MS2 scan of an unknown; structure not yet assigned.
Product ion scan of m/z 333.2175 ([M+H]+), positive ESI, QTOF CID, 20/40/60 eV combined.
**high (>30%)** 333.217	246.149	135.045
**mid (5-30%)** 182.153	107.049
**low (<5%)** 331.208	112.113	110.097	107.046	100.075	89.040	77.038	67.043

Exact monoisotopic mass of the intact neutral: 332.2100
Parent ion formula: C19H29N2O3+
Assigned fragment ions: 246.149 C15H20NO2+; 182.153 C11H20NO+; 135.045 C8H7O2+; 112.113 C7H14N+; 107.049 C7H7O+; 100.075 C5H10NO+; 89.040 C7H5+; 77.038 C6H5+
Peak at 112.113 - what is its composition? C7H14N+
Neutral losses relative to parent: C4H9NO (morpholine) to 246.149
Can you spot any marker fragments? 100.075 = methylene-morpholinium, 77.038 = phenyl
Anyone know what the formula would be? C19H28N2O3
Double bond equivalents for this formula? 7
What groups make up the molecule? carboxylic acid; tertiary amine; benzene ring; piperidine; morpholine
Structure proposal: O=C(O)c1cccc(CN2CCC(CCN3CCOCC3)CC2)c1
Name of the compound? 3-({4-[2-(morpholin-4-yl)ethyl]piperidin-1-yl}methyl)benzoic acid
